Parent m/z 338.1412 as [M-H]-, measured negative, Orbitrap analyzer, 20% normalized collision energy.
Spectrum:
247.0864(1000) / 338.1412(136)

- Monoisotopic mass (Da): 339.1484
- Molecular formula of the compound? C21H17N5
- Main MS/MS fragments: 247.0864 C14H9N5-
- Tentative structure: c1ccc(Cn2c3ccccc3n3c(Nc4ccccc4)nnc23)cc1
- What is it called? 9-benzyl-N-phenyl-9H-[1,2,4]triazolo[4,3-a]benzimidazol-3-amine
